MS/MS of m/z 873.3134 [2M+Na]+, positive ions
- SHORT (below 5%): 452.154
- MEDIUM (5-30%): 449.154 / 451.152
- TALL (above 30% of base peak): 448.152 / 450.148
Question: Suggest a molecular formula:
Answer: C22H24ClN5O2
Question: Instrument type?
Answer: Bruker timsTOF Pro 2
Question: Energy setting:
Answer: stepped 20/40/60 eV
Question: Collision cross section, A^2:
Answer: 272.1
